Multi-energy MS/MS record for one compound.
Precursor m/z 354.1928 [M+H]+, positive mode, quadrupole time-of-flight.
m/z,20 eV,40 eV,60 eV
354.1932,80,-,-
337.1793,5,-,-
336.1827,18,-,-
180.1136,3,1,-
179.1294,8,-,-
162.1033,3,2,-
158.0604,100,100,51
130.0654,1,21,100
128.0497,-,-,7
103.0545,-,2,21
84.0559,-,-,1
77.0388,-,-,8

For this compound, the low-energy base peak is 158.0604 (C10H8NO+) and the high-energy base peak is 130.0654 (C9H8N+).
1. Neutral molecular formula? C19H23N5O2
2. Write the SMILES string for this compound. c1cc2ccn(C)c2cc1C(=O)NCC1CC(c2nncn2C)CC1O
